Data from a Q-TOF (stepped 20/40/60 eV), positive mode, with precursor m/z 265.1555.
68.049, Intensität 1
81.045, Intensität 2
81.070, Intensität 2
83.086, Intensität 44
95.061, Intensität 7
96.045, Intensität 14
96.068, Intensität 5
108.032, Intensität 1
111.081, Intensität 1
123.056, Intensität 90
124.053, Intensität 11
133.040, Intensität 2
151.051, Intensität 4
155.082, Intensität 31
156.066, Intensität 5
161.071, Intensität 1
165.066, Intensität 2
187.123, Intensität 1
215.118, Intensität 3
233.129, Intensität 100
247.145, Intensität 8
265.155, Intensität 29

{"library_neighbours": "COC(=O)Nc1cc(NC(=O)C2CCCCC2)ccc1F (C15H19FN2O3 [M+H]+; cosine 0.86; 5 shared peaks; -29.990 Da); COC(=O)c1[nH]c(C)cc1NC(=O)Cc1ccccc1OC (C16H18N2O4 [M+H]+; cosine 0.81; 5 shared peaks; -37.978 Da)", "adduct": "[M+H]+", "neutral_mass": "264.1474", "formula": "C14H20N2O3", "smiles": "COC(=O)c1cc(NC(=O)C2CCCCC2)cn1C"}
